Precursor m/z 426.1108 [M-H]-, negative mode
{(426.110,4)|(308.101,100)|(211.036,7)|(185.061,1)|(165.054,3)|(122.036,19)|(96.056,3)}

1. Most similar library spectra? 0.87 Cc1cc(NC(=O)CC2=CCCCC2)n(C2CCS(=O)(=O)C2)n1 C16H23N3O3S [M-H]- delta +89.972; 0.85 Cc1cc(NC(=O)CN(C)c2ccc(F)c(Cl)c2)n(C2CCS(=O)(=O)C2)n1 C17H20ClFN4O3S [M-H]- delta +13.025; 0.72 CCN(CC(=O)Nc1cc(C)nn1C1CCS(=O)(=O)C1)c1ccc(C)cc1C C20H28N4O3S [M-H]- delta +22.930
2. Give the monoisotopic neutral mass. 427.1177
3. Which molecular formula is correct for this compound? C19H20F3N3O3S
4. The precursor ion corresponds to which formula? C19H19F3N3O3S-
5. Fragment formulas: 122.036 C5H4N3O-
6. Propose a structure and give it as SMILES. Cc1cc(NC(=O)C2CC2c2ccc(C(F)(F)F)cc2)n(C2CCS(=O)(=O)C2)n1
7. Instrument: Bruker timsTOF Pro 2
8. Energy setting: 20/40/60 eV combined
9. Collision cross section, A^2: 212.9
